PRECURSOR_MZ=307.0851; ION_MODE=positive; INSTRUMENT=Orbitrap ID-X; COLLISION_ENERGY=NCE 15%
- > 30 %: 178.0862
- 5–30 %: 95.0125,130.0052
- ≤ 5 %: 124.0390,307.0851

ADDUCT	[M+H]+
FORMULA	C15H15ClN2O3
SMILES	C1(Oc2ccncc2Cl)CCN(C(=O)c2ccco2)CC1
